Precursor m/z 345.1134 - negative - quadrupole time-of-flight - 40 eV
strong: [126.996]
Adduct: [M-H]-
Neutral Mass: 346.1197
Candidate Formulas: C20H20F2OS (+1.1 ppm), C17H19ClN4O2 (+3.0 ppm), C9H24Cl2N8S (-4.3 ppm), C16H23ClO6 (+6.8 ppm), C22H19ClN2 (-8.7 ppm); 87 CHNOPSFCl formulas within 10 ppm
Formula: C17H19ClN4O2
Precursor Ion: C17H18ClN4O2-
Smiles: O=C(COc1ccccc1Cl)NC1CCCN(c2cccnn2)C1
